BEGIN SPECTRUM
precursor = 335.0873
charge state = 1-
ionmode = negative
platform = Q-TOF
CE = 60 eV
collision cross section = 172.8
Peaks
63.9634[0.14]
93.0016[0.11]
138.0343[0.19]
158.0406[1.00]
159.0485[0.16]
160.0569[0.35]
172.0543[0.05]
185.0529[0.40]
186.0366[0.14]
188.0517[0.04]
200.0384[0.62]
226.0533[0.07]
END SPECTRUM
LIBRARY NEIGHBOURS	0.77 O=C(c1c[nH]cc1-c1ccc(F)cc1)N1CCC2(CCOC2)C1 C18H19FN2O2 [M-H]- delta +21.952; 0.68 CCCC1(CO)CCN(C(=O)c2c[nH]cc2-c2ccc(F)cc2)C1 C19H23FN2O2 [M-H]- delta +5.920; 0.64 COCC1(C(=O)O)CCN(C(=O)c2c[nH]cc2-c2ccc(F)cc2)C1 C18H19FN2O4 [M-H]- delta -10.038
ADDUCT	[M-H]-
NEUTRAL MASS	336.0944
FORMULA	C16H17FN2O3S
FRAGMENTS	185.0529 C11H6FN2-; 160.0569 C10H7FN-; 158.0406 C10H5FN-; 138.0343 C10H4N-; 63.9634 O2S-
SMILES	CCS(=O)(=O)C1CN(C(=O)c2c[nH]cc2-c2ccc(F)cc2)C1
